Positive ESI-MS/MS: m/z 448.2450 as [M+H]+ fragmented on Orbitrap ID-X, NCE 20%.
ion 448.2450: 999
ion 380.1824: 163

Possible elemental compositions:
C24H29N7O2 (-1.2 ppm), C20H40ClF2NO3S (-1.8 ppm), C19H32F3N7S (-3.3 ppm), C18H34ClN7O4 (+3.7 ppm), C17H34N7O5P (+4.1 ppm); 61 CHNOPSFCl formulas within 5 ppm
Which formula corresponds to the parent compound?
C24H29N7O2
Peak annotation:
380.1824 C19H22N7O2+
Fragment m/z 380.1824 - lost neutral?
C5H8
What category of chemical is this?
Piperazines
Tentative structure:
CC(=O)c1c(C)c2cnc(Nc3ccc(N4CCNCC4)cn3)nc2n(C2CCCC2)c1=O
What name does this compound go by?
Palbociclib
